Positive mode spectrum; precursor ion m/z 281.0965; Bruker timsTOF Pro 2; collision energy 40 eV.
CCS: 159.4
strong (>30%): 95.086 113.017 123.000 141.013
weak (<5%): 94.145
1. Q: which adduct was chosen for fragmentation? [M+H-CH3OH]+
2. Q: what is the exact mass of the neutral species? 312.1144
3. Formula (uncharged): C14H20N2O4S
4. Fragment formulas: 141.013 C5H5N2OS+; 113.017 C4H5N2S+; 95.086 C7H11+
5. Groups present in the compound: carboxylic acid; amide; methoxy; thiazole
6. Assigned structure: COCc1ncsc1C(=O)NC1(C(=O)O)CCCCCC1
